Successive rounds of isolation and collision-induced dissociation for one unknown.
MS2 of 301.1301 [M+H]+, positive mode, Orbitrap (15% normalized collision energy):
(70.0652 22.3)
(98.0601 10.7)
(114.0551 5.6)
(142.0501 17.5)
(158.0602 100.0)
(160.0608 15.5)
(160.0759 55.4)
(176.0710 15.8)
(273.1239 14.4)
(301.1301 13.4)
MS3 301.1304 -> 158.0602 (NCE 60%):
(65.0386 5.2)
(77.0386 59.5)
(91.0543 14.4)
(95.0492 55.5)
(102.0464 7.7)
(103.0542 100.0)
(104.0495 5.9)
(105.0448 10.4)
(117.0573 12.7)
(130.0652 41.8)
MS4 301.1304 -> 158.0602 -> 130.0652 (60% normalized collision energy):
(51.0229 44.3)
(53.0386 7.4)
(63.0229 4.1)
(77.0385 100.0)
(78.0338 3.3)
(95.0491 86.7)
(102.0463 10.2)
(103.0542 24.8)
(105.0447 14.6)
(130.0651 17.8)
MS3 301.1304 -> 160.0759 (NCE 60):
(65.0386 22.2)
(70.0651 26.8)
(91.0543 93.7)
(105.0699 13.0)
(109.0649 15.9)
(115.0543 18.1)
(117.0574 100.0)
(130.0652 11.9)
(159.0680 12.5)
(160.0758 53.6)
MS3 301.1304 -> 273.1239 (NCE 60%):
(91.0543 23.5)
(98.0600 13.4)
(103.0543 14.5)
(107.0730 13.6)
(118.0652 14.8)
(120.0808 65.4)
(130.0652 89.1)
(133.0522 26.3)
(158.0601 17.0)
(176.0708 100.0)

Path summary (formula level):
C15H17N4O3+ -(N2)-> C15H17N2O3+
formula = C15H16N4O3
smiles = C(=O)(c1cn(-c2cccc(C)c2)nn1)N1CCC(C(=O)O)C1
